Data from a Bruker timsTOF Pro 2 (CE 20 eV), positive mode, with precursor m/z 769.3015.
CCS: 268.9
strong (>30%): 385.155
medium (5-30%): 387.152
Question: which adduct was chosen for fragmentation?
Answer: [2M+H]+
Question: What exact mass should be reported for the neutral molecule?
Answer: 384.1465
Question: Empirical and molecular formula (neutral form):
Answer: C19H21ClN6O
Question: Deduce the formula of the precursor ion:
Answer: C38H43Cl2N12O2+
